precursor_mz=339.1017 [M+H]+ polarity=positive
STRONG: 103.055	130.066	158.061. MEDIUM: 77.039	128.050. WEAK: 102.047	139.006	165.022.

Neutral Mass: 338.0934
Formula: C18H15ClN4O
Precursor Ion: C18H16ClN4O+
Smiles: Cn1cc(C(=O)NCc2cn3cc(Cl)ccc3n2)c2ccccc21
Instrument: Bruker timsTOF Pro 2
Collision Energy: 60 eV
Ccs: 183.8
